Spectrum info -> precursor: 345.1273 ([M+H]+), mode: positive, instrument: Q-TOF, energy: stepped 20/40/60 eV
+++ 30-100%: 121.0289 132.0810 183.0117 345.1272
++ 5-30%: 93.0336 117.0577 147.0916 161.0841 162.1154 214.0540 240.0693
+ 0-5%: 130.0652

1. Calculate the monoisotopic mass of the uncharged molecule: 344.1195
2. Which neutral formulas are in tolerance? C18H20N2O3S (+1.6 ppm), C10H25ClN6OS2 (-5.7 ppm), C11H23ClFN4O3P (+5.8 ppm), C20H18F2O3 (-6.9 ppm); 82 CHNOPSFCl formulas within 10 ppm
3. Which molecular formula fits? C18H20N2O3S
4. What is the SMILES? CN1CCN(C(=O)c2ccc(S(C)(=O)=O)cc2)c2ccccc2C1
